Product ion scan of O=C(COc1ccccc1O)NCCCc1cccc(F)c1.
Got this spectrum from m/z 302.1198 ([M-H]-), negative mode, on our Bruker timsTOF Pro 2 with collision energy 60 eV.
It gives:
dominant (over 30%): 108.022 [C6H4O2-] | intermediate (5 to 30%): 122.037 [C7H6O2-], 93.034 [C6H5O-], 123.045 [C7H7O2-], 81.035 [C5H5O-], 121.030 [C7H5O2-] | minor (up to 5%): 107.037, 91.018 [C6H3O-]
